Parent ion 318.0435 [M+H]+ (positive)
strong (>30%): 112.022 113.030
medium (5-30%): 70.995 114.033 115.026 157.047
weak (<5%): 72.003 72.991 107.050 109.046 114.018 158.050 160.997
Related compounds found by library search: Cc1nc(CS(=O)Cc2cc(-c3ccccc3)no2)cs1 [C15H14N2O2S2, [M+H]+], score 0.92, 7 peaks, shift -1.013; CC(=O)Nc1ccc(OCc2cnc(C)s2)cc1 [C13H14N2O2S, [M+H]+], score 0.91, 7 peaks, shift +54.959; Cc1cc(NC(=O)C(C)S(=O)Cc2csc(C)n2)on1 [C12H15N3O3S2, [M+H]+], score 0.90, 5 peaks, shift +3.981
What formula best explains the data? C13H13F2NO2S2
Fragment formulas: 157.047 C8H7F2O+
The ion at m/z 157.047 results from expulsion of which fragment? C5H7NOS2
List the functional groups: benzene ring, thiazole
Connectivity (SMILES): Cc1nc(CS(=O)Cc2cccc(OC(F)F)c2)cs1
Instrument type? Bruker timsTOF Pro 2
Which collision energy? 40 eV
Collision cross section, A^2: 158.5
